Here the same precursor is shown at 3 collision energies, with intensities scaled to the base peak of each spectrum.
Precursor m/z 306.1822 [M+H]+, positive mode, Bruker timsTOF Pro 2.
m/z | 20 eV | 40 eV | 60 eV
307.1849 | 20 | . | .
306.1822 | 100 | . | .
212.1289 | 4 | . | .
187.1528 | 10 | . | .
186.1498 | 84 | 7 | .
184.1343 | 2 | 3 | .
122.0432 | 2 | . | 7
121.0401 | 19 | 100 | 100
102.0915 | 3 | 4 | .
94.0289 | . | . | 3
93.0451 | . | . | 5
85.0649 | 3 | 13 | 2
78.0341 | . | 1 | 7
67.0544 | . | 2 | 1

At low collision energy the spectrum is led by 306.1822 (C16H24N3O3+); at high energy, 121.0401 (C6H5N2O+) takes over.
Assigned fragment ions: 186.1498 C10H20NO2+; 121.0401 C6H5N2O+; 85.0649 C5H9O+. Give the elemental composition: C16H23N3O3. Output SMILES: O=C(Nc1cccnc1)N(CC1CCCO1)CC1CCCO1.
